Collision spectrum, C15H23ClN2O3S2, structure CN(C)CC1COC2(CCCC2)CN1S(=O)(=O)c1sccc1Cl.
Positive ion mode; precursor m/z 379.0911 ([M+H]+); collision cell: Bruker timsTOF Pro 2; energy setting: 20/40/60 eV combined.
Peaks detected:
- 379.0915|100
- 140.1073|25
- 180.9181|19
- 81.0703|13
- 79.0545|5
- 132.9513|5
- 209.9449|4
- 102.0917|3
- 299.0295|3
- 110.0966|3
- 197.1649|3
- 104.9563|2
